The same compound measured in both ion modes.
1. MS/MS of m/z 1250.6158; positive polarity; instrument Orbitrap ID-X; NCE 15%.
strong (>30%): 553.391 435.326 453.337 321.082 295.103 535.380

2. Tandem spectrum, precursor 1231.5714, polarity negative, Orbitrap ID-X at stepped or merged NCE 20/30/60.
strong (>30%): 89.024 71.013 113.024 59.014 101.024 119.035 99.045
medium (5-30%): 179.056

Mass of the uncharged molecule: 1232.5820 from 1250.6158 as [M+NH4]+; 1232.5787 from 1231.5714 as [M-H]-.
Question: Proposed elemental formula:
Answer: C59H92O27
Question: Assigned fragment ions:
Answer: from the [M+NH4]+ precursor, 553.391 C35H53O5+, 321.082 C12H17O10+, 295.103 C11H19O9+
Question: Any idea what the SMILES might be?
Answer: CC1(C)CC2C3=CCC4C5(C)CCC(OC6OC(C(=O)O)C(O)C(OC7OCC(O)C(OC8OCC(O)C(O)C8O)C7O)C6OC6OC(CO)C(O)C(O)C6O)C(C)(C)C5CCC4(C)C3(C)C(O)C(O)C2(CO)C(OC(C)=O)C1OC(=O)C(C)=CC
